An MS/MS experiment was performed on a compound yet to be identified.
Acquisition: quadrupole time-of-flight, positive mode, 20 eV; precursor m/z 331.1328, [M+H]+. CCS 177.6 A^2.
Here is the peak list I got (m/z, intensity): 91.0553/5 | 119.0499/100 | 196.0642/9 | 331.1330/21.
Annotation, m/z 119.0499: C8H7O+
Top-ranked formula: C17H19ClN4O
What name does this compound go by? N-[1-(5-chloropyrimidin-2-yl)piperidin-4-yl]-2-methylbenzamide
In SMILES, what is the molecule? Cc1ccccc1C(=O)NC1CCN(c2ncc(Cl)cn2)CC1
